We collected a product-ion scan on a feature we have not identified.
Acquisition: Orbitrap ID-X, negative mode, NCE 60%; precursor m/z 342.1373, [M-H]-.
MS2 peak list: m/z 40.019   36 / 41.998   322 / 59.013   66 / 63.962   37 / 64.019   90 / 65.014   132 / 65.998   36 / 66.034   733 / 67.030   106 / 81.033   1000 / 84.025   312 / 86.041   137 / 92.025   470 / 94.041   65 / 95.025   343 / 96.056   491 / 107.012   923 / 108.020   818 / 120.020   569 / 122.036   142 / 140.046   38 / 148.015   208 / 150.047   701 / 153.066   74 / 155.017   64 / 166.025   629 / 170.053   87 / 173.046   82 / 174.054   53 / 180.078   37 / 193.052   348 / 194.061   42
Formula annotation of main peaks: 120.020 C5H2N3O-; 108.020 C4H2N3O-; 107.012 C4HN3O-; 96.056 C4H6N3-; 95.025 C4H3N2O-; 92.025 C4H2N3-; 81.033 C3H3N3-; 66.034 C4H4N-
Anything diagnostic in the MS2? 41.998 = cyanate
So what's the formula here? C14H19F2N5O3
Substructures: amide, urea, morpholine, pyrrolidine, pyrazole
Proposed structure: O=C(Cn1cc(NC(=O)N2CCC(F)(F)C2)cn1)N1CCOCC1
